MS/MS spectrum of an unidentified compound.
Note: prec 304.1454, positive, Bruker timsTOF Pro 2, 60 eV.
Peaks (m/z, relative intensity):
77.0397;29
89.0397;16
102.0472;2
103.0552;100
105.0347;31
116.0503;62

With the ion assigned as [M+H]+, the free molecule has mass 304.1454 - 1.0073 = 303.1381.
The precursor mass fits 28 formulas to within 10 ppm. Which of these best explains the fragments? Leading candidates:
C16H18FN3O2 -0.6 ppm, 100%
C17H22NO2P -2.3 ppm, 100%
C9H18FN9S -2.9 ppm, 100%
C19H17N3O +3.2 ppm, 100%
Equal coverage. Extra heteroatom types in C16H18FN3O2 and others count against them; C19H17N3O stands (+3.2 ppm, RDBE 13).
Sub-formulas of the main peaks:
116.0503 C8H6N+, loss of C11H12N2O
103.0552 C8H7+, loss of C11H11N3O
89.0397 C7H5+, loss of C12H13N3O
77.0397 C6H5+, loss of C13H13N3O; phenyl
Confirmed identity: 4-({methyl[(5-phenyl-1,3-oxazol-2-yl)methyl]amino}methyl)benzonitrile, C19H17N3O, CN(Cc1ccc(C#N)cc1)Cc1ncc(-c2ccccc2)o1
